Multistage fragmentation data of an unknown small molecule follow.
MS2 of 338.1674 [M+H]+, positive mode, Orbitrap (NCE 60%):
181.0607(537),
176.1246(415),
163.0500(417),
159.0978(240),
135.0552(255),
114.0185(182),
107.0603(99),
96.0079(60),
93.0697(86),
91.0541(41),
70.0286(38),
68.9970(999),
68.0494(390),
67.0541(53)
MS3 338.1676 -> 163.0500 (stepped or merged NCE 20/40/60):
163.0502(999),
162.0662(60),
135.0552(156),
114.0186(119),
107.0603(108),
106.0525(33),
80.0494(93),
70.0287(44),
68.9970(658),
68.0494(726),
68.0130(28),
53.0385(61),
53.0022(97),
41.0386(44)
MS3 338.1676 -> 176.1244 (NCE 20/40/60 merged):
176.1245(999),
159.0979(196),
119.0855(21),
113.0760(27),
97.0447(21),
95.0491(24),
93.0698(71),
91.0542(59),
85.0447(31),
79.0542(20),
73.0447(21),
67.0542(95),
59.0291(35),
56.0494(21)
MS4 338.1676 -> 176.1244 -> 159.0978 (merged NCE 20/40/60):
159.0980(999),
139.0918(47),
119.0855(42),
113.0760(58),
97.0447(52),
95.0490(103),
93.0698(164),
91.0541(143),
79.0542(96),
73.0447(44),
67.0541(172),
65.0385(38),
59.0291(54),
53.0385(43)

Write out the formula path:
C17H22F2N3O2+ -(C9H15F2N)-> C8H7N2O2+
C17H22F2N3O2+ -(C8H6N2O2)-> C9H16F2N+ -(H3N)-> C9H13F2+
{"formula": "C17H21F2N3O2", "smiles": "O=C(c1cnc(C2CC2)[nH]c1=O)N1C2CCC1CC(CC(F)F)C2"}
